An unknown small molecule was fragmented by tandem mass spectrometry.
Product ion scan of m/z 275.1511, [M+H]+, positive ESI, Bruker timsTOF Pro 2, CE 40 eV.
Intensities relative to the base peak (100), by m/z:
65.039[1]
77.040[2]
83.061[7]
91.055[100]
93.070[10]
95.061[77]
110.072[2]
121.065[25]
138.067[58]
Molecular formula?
C14H18N4O2
Which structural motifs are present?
methoxy, urea, benzene ring, pyrazole
Output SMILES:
COc1ccccc1CNC(=O)NCc1ccnn1C
Compound:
1-[(2-methoxyphenyl)methyl]-3-[(1-methyl-1H-pyrazol-5-yl)methyl]urea
